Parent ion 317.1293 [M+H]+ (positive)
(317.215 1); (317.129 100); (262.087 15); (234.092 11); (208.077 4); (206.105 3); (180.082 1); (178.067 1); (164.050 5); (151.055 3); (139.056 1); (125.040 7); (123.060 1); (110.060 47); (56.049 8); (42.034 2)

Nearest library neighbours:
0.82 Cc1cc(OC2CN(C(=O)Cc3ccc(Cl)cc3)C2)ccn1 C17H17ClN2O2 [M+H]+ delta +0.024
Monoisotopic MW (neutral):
316.1223
Which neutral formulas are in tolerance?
C17H17FN2O3 (-0.9 ppm), C14H21ClF4O (+1.0 ppm), C19H21ClO2 (-3.1 ppm), C12H26ClO5P (+4.4 ppm); 28 CHNOPSFCl formulas within 5 ppm
What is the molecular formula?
C17H17FN2O3
Which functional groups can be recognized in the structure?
amide; benzene ring; pyridine; aryl fluoride
Any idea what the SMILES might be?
Cc1cc(OC2CN(C(=O)COc3ccc(F)cc3)C2)ccn1
MS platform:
Orbitrap ID-X
Which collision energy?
NCE 20%
